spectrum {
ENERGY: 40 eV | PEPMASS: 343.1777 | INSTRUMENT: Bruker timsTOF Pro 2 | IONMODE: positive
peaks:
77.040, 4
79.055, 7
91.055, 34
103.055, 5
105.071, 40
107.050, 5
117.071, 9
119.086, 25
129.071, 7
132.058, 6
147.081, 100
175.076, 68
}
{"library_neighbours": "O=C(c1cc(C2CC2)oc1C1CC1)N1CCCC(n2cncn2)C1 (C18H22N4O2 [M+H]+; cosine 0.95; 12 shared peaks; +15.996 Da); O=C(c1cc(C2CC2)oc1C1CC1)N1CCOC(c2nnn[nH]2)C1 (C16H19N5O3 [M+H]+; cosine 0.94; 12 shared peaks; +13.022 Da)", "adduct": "[M+H]+", "neutral_mass": "342.1692", "candidate_formulas": "C18H22N4O3 (+3.6 ppm), C14H26F3N2O2P (+5.9 ppm), C17H27ClF4 (-9.7 ppm); 46 CHNOPSFCl formulas within 10 ppm", "formula": "C18H22N4O3", "precursor_ion": "C18H23N4O3+", "groups": "amide, morpholine, furan", "smiles": "n1ncn(C)c1C1CN(C(=O)c2cc(C3CC3)oc2C2CC2)CCO1"}
